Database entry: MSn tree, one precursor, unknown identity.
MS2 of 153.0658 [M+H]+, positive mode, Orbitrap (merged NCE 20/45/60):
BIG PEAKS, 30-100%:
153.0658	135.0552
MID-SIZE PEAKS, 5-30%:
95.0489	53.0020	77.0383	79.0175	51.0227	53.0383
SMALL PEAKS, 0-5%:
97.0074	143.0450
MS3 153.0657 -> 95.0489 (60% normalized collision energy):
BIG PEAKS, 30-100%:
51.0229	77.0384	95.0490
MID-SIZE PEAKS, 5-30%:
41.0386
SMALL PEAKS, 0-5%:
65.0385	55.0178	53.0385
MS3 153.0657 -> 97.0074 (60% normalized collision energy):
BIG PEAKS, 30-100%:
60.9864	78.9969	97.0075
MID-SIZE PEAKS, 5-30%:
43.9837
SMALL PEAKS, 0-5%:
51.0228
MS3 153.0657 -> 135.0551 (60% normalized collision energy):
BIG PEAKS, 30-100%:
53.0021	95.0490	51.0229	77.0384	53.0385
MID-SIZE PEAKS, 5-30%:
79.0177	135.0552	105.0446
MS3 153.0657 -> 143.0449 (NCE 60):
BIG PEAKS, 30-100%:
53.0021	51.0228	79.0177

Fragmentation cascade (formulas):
C7H9N2O2+ -(CH2N2O)-> C6H7O+
C7H9N2O2+ -(H2O)-> C7H7N2O+
Write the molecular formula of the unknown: C7H8N2O2. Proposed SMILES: O=C(O)c1cc2n(n1)CCC2.
